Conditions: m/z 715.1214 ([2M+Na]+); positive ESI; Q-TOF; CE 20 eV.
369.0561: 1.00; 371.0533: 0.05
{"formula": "C13H18N2O5S2", "precursor_ion": "C26H36N4NaO10S4+", "rdbe": "6"}
